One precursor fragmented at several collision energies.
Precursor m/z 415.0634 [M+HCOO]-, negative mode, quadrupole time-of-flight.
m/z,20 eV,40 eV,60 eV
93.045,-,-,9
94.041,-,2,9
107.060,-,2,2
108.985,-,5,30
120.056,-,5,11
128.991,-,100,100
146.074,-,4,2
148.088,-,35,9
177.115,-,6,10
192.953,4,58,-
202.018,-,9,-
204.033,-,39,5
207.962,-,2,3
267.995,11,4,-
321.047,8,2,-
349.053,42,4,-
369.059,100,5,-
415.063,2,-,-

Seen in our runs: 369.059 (C15H15ClFN4O2S-) tops the low-energy scan, 128.991 (C6H3ClF-) tops the high-energy scan.
1. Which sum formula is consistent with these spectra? C15H16ClFN4O2S
2. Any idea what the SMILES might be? O=S(=O)(c1ccc(Cl)cc1F)N1CCC(Nc2cccnn2)CC1
